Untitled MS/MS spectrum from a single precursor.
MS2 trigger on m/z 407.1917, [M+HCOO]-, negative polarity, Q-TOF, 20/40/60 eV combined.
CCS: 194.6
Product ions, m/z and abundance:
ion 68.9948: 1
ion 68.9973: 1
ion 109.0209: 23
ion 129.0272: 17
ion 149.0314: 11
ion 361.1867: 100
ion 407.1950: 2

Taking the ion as [M+HCOO]-, the neutral mass is 407.1917 - 44.9982 = 362.1935 Da.
46 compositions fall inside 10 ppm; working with C16H25F3N4O2 (+1.5 ppm; RDBE 5).
Fragment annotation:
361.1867 C16H24F3N4O2-, loss of formic acid from the adduct (CH2O2)
129.0272 C5H3F2N2-, loss of C12H23FN2O4
109.0209 C5H2FN2-, loss of C12H24F2N2O4
The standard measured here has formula C16H25F3N4O2 and structure CC(C)CC(CNC(=O)c1cnn(CC(F)(F)F)c1)N1CCOCC1.
